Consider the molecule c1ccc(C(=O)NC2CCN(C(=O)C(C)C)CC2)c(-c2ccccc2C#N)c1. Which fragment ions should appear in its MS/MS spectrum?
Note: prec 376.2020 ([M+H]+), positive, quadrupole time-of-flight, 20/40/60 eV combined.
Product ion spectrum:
# above 30% of base peak
178.0660 / 206.0607 / 376.2027
# 5-30%
84.0811 / 151.0553 / 177.0581 / 306.1606
# below 5%
154.1234
